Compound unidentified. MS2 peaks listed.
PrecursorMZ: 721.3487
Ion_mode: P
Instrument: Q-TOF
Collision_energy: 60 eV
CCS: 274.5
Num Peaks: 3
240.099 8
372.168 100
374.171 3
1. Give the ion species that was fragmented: [2M+Na]+
2. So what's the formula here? C21H23N3O2
3. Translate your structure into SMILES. CC(C)(C)c1ccc(C(=O)NCC(=O)Nc2ccccc2CC#N)cc1
4. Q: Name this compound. 2-[(4-tert-butylphenyl)formamido]-N-[2-(cyanomethyl)phenyl]acetamide
